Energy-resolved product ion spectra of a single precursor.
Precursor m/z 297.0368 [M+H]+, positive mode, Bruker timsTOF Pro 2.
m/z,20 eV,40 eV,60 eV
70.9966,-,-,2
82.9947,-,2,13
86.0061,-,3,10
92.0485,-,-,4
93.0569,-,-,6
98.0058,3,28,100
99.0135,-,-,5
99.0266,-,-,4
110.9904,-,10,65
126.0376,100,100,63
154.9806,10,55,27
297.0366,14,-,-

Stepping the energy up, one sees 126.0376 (C6H8NS+) lose its lead to 98.0058 (C4H4NS+).
Formula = C12H12N2O3S2
Smiles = CCC(NC(=O)c1ccc(C(=O)O)s1)c1nccs1
